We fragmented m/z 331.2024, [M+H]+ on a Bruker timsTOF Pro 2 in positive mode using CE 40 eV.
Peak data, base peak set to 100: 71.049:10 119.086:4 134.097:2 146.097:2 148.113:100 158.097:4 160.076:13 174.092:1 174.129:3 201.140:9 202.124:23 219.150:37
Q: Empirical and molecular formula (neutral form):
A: C19H26N2O3
Q: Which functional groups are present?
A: amide; lactam; benzene ring
Q: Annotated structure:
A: C(=O)(CC1CCCO1)NC1CCN(c2c(C)cc(C)cc2C)C1=O
